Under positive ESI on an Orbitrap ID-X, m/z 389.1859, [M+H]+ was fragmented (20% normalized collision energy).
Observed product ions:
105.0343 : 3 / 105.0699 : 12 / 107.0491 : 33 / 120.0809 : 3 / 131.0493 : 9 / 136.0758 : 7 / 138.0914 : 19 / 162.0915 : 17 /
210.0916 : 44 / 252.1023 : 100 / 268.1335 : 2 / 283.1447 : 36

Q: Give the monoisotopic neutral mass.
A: 388.1787
Q: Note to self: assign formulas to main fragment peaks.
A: 283.1447 C17H19N2O2+, 252.1023 C16H14NO2+, 210.0916 C14H12NO+, 162.0915 C10H12NO+, 138.0914 C8H12NO+, 131.0493 C9H7O+, 107.0491 C7H7O+, 105.0699 C8H9+
Q: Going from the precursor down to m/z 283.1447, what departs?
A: C7H6O
Q: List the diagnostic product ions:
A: 107.0491 = hydroxybenzyl
Q: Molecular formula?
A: C24H24N2O3
Q: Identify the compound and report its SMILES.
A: c1(O)ccc(CN(C)C(=O)CC(NC(=O)c2ccccc2)c2ccccc2)cc1
